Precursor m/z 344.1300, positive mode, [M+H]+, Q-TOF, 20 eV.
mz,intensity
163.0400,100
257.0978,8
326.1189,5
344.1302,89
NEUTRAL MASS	343.1220
FORMULA	C19H18FNO4
GROUPS	amide, benzene ring, morpholine, aryl fluoride
SMILES	O=C(c1cccc2c1OCCO2)N1CCOC(c2cccc(F)c2)C1
